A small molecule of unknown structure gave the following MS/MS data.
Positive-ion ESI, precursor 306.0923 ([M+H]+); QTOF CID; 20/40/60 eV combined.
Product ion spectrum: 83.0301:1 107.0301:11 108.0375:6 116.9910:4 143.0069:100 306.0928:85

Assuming [M+H]+, subtracting the adduct gives 306.0923 - 1.0073 = 305.0850 Da for the neutral.
Accurate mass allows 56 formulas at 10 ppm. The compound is C14H13ClFN5 (+2.2 ppm, 10 rings plus double bonds).
Major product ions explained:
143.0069 C7H5ClF+, loss of C7H9N5
108.0375 C7H5F+, loss of C7H9ClN5
107.0301 C7H4F+, loss of C7H10ClN5
Rough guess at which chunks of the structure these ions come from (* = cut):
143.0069 *Cc1ccc(F)c(Cl)c1
108.0375 *Cc1ccc(F)c(*)c1
107.0301 *Cc1ccc(F)c(*)c1
On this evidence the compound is 9-[(3-chloro-4-fluorophenyl)methyl]-N,N-dimethyl-9H-purin-6-amine (C14H13ClFN5), SMILES C(c1ccc(F)c(Cl)c1)n1cnc2c(N(C)C)ncnc21.
